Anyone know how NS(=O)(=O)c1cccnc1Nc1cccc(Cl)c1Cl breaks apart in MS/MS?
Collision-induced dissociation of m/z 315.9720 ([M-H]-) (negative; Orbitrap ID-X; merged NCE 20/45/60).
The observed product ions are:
intense (>30%)	315.9708 [C11H8Cl2N3O2S-]
moderate (5-30%)	77.9651 [NO2S-], 158.9643 [C6H3Cl2N-], 216.0325, 279.9944 [C11H7ClN3O2S-]
faint (<5%)	91.0299 [C5H3N2-], 108.0327, 159.9722 [C6H4Cl2N-]
